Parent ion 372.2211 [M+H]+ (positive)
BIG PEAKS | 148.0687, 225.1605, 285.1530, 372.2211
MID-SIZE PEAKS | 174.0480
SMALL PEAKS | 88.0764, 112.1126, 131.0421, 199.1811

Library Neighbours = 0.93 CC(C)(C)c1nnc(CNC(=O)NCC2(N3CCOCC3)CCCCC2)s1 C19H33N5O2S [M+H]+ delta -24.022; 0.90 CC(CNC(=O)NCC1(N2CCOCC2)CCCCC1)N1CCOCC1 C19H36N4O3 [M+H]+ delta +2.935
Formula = C17H27F2N5O2
Neutral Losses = C4H9NO (morpholine) to 285.1530
Groups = tertiary amine; urea; morpholine; imidazole
Smiles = O=C(NCc1nccn1C(F)F)NCC1(N2CCOCC2)CCCCC1
Name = 3-{[1-(difluoromethyl)-1H-imidazol-2-yl]methyl}-1-{[1-(morpholin-4-yl)cyclohexyl]methyl}urea
Instrument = Bruker timsTOF Pro 2
Collision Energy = 20 eV
Ccs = 182.3
